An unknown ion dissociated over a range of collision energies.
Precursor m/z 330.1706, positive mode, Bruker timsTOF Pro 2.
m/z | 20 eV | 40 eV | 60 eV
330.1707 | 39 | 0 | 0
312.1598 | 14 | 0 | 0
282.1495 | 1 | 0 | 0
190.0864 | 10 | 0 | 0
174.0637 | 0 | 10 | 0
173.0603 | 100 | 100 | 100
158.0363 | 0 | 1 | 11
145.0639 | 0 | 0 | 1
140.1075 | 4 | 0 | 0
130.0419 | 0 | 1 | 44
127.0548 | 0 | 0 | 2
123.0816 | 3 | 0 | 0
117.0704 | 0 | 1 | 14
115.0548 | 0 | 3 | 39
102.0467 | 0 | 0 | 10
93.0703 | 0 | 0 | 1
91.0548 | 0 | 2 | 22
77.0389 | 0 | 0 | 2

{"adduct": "[M+H]+", "formula": "C19H23NO4", "smiles": "CCc1ccc2occ(C(=O)NC3CC(O)C34CCOCC4)c2c1"}
